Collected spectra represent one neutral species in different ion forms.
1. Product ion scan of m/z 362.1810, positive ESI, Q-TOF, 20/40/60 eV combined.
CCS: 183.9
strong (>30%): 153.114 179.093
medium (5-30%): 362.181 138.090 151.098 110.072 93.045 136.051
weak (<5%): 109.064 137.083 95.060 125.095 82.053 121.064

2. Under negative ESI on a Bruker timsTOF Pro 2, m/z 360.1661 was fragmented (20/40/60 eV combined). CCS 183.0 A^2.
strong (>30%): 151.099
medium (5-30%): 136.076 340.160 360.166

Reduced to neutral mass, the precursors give 361.1737 from 362.1810 as [M+H]+, 361.1734 from 360.1661 as [M-H]-.
Question: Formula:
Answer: C15H22F3N5O2
Question: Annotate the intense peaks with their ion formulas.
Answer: from the [M-H]- precursor, 340.160 C15H20F2N5O2-; 151.099 C7H11N4-
Question: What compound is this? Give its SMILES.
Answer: C(C1CCCO1)C(NC(=O)Nc1cc(C)nnc1N(C)C)C(F)(F)F
